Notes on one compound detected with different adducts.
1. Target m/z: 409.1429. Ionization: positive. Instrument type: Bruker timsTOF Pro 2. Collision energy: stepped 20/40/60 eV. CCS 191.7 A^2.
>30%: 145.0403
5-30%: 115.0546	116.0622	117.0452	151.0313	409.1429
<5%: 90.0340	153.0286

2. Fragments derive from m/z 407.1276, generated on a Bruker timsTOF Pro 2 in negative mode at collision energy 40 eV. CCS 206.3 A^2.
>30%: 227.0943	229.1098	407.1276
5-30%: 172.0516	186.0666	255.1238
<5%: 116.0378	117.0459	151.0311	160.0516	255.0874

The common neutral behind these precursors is 408.1356 from 409.1429 as [M+H]+, 408.1349 from 407.1276 as [M-H]-.
FORMULA: C22H21ClN4O2
FRAGMENTS: from the [M-H]- precursor, 255.1238 C14H15N4O-, 229.1098 C12H13N4O-, 227.0943 C12H11N4O-, 186.0666 C10H8N3O-, 172.0516 C9H6N3O-
NAME: 5-{4-[1-(3-chlorophenyl)cyclopropanecarbonyl]piperazine-1-carbonyl}-1H-1,3-benzodiazole
SMILES: O=C(c1ccc2[nH]cnc2c1)N1CCN(C(=O)C2(c3cccc(Cl)c3)CC2)CC1
